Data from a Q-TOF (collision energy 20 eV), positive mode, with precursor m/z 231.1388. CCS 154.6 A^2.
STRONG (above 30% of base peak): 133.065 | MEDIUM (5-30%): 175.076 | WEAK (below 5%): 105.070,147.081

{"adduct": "[M+H-H2O]+", "formula": "C15H20O3", "precursor_ion": "C15H19O2+", "smiles": "CC(C)COc1ccc(C2(C(=O)O)CCC2)cc1"}
